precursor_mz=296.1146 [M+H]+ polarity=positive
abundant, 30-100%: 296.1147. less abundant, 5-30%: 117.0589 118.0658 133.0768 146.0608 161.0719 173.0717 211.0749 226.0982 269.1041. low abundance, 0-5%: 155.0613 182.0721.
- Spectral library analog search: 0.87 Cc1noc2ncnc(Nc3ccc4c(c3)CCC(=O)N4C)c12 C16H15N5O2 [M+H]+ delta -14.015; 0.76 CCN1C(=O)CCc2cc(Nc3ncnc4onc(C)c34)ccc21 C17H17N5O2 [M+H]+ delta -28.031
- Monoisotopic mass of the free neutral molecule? 295.1069
- Give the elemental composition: C15H13N5O2
- Major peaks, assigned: 269.1041 C14H13N4O2+, 161.0719 C9H9N2O+, 146.0608 C9H8NO+, 133.0768 C8H9N2+, 118.0658 C8H8N+, 117.0589 C8H7N+
- Structure, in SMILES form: Cc1noc2ncnc(Nc3ccc4c(c3)CC(=O)N4C)c12
- Which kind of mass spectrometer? Bruker timsTOF Pro 2
- Energy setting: 20/40/60 eV combined
- CCS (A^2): 174.8
